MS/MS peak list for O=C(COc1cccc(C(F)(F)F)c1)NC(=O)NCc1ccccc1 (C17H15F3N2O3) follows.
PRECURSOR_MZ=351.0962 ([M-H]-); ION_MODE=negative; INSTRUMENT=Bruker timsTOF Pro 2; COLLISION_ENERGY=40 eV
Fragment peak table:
High [>30%]	160.038; 161.022
Mid [5-30%]	131.061
Low [<5%]	141.016; 218.044
